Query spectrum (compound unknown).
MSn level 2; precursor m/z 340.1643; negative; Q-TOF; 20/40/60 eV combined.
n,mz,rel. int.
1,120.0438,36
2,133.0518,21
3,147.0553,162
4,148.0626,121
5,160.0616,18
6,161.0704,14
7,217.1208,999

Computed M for [M-H]-: 340.1643 + 1.0073 = 341.1716
Candidate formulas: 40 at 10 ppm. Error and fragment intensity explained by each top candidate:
C15H19N9O +0.9 ppm, 100%
C12H20FN9O2 -2.4 ppm, 100%
C13H24N7O2P -3.9 ppm, 100%
C14H23N5O5 +4.9 ppm, 100%
The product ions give C15H19N9O and C14H23N5O5 the same support; formula: C15H19N9O (+0.9 ppm, RDBE 11).
MS2 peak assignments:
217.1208 C10H13N6-, loss of C5H5N3O
148.0626 C6H6N5-, loss of C9H12N4O
The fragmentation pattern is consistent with Cc1nc2cncc(N3CCN(C(=O)Nc4cnn(C)c4)CC3)n2n1, formula C15H19N9O.
